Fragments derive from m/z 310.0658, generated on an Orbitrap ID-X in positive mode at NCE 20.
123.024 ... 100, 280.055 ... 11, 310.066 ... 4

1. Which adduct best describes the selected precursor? [M+H]+
2. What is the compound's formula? C13H12FN3O3S
3. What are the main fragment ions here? 280.055 C12H11FN3O2S+; 123.024 C7H4FO+
4. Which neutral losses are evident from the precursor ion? CH2O (formaldehyde) to 280.055
5. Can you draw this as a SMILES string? CSc1nnc(C)c(=O)n1COC(=O)c1cccc(F)c1
